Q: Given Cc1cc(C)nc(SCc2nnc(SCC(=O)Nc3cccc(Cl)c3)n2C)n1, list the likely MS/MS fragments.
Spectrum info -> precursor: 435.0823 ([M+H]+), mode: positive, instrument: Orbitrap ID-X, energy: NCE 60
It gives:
Mid-size peaks	234.081 [C10H12N5S+] 177.048 169.030 168.021 [C8H7ClNO+] 165.021 154.077 152.026 [C8H7ClN+] 151.032 [C7H7N2S+] 147.079 142.043 [C5H8N3S+] 131.027 128.027 [C4H6N3S+] 125.071 119.060
Big peaks	182.096 178.043 165.048 153.048 [C7H9N2S+] 140.026 [C7H7ClN+] 133.052
